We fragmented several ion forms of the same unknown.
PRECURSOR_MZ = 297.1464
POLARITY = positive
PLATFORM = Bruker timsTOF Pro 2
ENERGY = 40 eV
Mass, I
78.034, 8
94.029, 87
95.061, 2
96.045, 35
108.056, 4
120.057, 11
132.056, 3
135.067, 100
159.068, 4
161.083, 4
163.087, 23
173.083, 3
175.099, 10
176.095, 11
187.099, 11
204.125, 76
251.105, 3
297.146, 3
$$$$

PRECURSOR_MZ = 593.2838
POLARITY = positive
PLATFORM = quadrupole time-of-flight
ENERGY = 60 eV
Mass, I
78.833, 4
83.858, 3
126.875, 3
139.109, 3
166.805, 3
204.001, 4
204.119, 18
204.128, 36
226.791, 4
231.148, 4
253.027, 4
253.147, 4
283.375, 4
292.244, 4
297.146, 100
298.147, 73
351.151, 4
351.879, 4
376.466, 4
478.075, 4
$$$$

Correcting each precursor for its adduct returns 296.1391 from 297.1464 as [M+H]+, 296.1383 from 593.2838 as [2M+H]+.
FORMULA	C15H16N6O
FRAGMENTS	from the [M+H]+ precursor, 204.125 C10H14N5+; 163.087 C9H11N2O+; 135.067 C6H7N4+; 96.045 C5H6NO+; 94.029 C5H4NO+
NAME	N-{imidazo[1,2-b]pyridazin-6-yl}-1-(1H-pyrrole-3-carbonyl)pyrrolidin-3-amine
SMILES	C1CN(C(=O)c2cc[nH]c2)CC1Nc1ccc2nccn2n1
